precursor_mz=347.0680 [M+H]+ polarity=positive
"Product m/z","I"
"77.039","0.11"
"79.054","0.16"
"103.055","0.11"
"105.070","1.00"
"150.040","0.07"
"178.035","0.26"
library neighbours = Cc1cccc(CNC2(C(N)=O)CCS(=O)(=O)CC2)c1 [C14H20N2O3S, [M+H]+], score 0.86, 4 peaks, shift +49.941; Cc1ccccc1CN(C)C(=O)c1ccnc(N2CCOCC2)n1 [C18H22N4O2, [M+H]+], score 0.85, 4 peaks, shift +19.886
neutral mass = 346.0599
candidate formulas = C14H13F3N2O3S (+2.4 ppm), C12H16ClN4O4P (+2.8 ppm), C16H20ClFOS2 (-6.0 ppm), C10H20FN2O4PS2 (+6.1 ppm), C13H12F6O4 (-9.4 ppm); 125 CHNOPSFCl formulas within 10 ppm
formula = C14H13F3N2O3S
smiles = Cc1ccc(C)c(S(=O)(=O)Nc2cc(C(F)(F)F)c[nH]c2=O)c1
instrument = Bruker timsTOF Pro 2
collision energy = 40 eV
ccs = 171.1
